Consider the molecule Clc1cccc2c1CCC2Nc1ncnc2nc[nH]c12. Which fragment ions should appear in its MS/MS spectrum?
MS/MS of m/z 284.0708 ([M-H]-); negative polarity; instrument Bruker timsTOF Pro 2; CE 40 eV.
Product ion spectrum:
> mz:106.029 int:0.08
> mz:107.037 int:0.04
> mz:117.021 int:0.03
> mz:132.032 int:0.33
> mz:133.040 int:1.00
> mz:134.047 int:0.19
> mz:284.071 int:0.02
CCS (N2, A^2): 168.5
